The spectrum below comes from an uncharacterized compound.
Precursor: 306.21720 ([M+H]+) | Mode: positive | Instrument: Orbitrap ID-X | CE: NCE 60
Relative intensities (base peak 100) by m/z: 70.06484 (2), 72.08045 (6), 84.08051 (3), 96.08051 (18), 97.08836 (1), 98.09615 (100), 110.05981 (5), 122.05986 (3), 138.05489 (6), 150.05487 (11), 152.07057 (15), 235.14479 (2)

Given [M+H]+, one obtains M = 306.21720 - 1.0073 = 305.2099 Da.
Within 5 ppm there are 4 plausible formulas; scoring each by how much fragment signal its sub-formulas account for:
C17H27N3O2 -1.3 ppm, 99%
C10H27N9S -3.6 ppm, 77%
C10H24FN9O +3.7 ppm, 79%
In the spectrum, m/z 152.07057 is attributed to C8H10NO2+ from C17H27N3O2, which C10H24FN9O cannot reproduce.
best_formula=C17H27N3O2 ppm_error=-1.3 rdbe=6
So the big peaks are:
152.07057 C8H10NO2+, loss of C9H18N2
150.05487 C8H8NO2+, loss of C9H20N2
138.05489 C7H8NO2+, loss of C10H20N2
98.09615 C6H12N+, loss of C11H16N2O2
96.08051 C6H10N+, loss of C11H18N2O2
Q: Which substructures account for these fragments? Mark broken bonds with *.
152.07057 *Cc1cc(=O)c(O)c(C*)n1C
150.05487 *Cc1cc(=O)c(O)c(C*)n1C
98.09615 *CN1CCCCC1
96.08051 *CN1CCCCC1
Hence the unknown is Cn1c(CN2CCCCC2)cc(=O)c(O)c1CN1CCCC1, corresponding to C17H27N3O2.
